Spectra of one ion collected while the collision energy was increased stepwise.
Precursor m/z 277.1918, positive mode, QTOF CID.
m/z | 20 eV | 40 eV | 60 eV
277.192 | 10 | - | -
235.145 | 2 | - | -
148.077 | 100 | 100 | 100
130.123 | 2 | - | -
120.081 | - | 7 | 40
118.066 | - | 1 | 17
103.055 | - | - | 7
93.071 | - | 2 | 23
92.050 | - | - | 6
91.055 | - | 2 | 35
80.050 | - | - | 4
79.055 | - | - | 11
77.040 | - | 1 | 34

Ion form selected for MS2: [M+H]+. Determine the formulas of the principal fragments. 148.077 C9H10NO+, 120.081 C8H10N+, 118.066 C8H8N+, 93.071 C7H9+, 91.055 C7H7+, 79.055 C6H7+, 77.040 C6H5+. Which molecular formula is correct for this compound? C16H24N2O2. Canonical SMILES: CC(C)OC1CC(NC(=O)c2cc3c([nH]2)CCCC3)C1.
